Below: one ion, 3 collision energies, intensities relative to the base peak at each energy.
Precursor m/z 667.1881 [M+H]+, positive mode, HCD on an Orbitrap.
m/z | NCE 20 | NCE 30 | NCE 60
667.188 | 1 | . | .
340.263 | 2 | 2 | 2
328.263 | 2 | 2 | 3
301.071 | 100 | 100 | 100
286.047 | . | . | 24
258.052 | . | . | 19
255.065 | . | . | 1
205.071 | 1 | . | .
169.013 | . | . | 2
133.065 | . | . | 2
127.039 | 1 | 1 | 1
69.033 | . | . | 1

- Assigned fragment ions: 301.071 C16H13O6+; 286.047 C15H10O6+; 258.052 C14H10O5+
- Which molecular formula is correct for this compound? C30H34O17
- Chemical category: Flavonoid glycosides
- Tentative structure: C(O)C1OC(Oc2cc(O)c3c(=O)cc(-c4ccc(OC)cc4)oc3c2O)C(OC2OC(COC(C)=O)C(O)C(O)C2O)C(O)C1O
- Proper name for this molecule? 7-[2-O-(6-O-Acetyl-beta-D-allopyranosyl)-beta-D-glucopyranosyloxy]-5,8-dihydroxy-4'-methoxyflavone
- Main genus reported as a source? Sideritis
